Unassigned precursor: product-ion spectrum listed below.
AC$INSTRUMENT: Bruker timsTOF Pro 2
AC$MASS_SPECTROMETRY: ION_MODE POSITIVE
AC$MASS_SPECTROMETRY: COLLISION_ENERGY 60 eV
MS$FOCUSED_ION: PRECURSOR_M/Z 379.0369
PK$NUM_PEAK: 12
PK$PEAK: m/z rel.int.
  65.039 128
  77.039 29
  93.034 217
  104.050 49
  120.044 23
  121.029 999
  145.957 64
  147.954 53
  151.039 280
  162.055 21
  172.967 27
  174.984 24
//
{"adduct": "[M+H]+", "precursor_ion": "C16H13Cl2N4O3+", "fragments": "151.039 C8H7O3+; 121.029 C7H5O2+; 93.034 C6H5O+", "formula": "C16H12Cl2N4O3", "rdbe": "12", "groups": "amide, pyridine, furan, pyrazole, aryl chloride", "smiles": "O=C(Nc1cnn(-c2ncc(Cl)cc2Cl)c1)c1occ2c1CCOC2"}
